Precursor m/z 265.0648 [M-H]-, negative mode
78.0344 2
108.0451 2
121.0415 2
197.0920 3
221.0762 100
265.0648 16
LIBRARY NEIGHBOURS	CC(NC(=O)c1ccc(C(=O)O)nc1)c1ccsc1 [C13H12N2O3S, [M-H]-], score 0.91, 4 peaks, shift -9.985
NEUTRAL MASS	266.0725
FORMULA	C12H14N2O3S
FRAGMENTS	221.0762 C11H13N2OS-
SMILES	O=C(NCC1CCCS1)c1ccc(C(=O)O)nc1
INSTRUMENT	Bruker timsTOF Pro 2
COLLISION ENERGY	stepped 20/40 eV
CCS	172.1
